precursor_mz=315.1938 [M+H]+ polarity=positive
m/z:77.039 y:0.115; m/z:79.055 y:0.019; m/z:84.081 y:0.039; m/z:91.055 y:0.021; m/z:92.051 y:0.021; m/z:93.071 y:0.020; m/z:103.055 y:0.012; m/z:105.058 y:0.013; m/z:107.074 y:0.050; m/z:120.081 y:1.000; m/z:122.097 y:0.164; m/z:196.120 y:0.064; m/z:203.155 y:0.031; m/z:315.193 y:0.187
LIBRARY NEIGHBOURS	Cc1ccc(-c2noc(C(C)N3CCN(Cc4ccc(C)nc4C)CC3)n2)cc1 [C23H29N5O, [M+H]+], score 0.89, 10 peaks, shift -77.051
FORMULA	C16H22N6O
FRAGMENTS	203.155 C13H19N2+, 196.120 C8H14N5O+, 122.097 C8H12N+, 120.081 C8H10N+, 107.074 C7H9N+, 84.081 C5H10N+, 77.039 C6H5+
RDBE	9
SMILES	c1cc(CN2CCCC(n3cnc(C(N)=O)n3)C2)c(C)nc1C
INSTRUMENT	Bruker timsTOF Pro 2
COLLISION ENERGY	20/40/60 eV combined
CCS	173.9
